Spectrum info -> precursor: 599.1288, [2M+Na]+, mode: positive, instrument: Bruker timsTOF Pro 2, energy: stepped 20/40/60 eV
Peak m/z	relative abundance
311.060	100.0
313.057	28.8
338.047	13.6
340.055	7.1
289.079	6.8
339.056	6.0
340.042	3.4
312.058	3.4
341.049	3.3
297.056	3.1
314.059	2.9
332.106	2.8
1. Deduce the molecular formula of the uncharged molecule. C12H17ClN2O2S
2. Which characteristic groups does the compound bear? alcohol; urea; thiophene; aryl chloride
3. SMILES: O=C(NCc1ccc(Cl)s1)NC1CCC(CO)C1
